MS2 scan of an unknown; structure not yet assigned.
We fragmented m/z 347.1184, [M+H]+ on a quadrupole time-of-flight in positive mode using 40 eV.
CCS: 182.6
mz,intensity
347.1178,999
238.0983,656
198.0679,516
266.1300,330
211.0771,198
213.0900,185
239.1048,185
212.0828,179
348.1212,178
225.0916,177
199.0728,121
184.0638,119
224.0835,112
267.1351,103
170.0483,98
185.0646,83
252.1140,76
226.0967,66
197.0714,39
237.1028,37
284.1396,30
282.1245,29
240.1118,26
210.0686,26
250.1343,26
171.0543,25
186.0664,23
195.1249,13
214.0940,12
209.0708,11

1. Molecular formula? C16H18N4O3S
2. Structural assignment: NS(=O)(=O)CC1CCN(c2ncnc3c2oc2ccccc23)CC1
